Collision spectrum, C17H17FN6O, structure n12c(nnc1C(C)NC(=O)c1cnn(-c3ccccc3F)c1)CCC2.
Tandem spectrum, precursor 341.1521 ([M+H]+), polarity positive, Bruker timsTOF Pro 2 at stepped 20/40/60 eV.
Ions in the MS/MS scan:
82.0406|3
107.0297|2
108.0562|3 (C5H6N3+)
110.0719|25
122.0405|6
133.0455|2
134.0407|9
136.0874|26 (C7H10N3+)
141.0452|3 (C9H5N2+)
161.0514|3 (C9H6FN2+)
162.0371|4
189.0463|100 (C10H6FN2O+)
298.1109|6 (C15H13FN5O+)
341.1528|68 (C17H18FN6O+)
CCS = 187.7
